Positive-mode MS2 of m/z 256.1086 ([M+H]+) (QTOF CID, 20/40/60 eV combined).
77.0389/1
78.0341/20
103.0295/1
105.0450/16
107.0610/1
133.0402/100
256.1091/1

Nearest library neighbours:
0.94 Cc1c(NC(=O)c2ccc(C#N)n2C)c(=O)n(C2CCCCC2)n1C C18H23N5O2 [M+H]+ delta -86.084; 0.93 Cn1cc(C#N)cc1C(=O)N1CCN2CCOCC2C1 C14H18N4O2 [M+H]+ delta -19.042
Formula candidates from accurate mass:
C9H16F3N3S (-1.5 ppm), C14H13N3O2 (+2.1 ppm), C9H19FNO4P (-8.8 ppm), C10H19ClFNO3 (-9.5 ppm); 16 CHNOPSFCl formulas within 10 ppm
Formula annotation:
C14H13N3O2
Major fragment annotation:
133.0402 C7H5N2O+; 105.0450 C6H5N2+; 78.0341 C5H4N+
Report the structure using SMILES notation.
Oc1cccc(C)c1NC(=O)c1cc(C#N)cn1C
